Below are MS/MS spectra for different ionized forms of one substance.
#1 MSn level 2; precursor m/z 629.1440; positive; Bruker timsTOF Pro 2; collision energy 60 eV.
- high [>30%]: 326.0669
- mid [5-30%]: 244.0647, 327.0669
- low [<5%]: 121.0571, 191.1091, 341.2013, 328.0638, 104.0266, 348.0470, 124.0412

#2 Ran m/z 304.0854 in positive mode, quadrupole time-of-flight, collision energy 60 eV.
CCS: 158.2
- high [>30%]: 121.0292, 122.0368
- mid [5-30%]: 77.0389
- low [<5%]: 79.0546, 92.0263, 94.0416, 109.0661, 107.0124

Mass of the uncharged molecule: 303.0774 from 629.1440 as [2M+Na]+, 303.0781 from 304.0854 as [M+H]+.
formula: C12H17NO6S
fragments: from the [2M+Na]+ precursor, 326.0669 C12H17NNaO6S+; 244.0647 C10H14NO4S+; 104.0266 C7H4O+
smiles: COc1cccc(S(=O)(=O)N(C)CCC(=O)O)c1OC
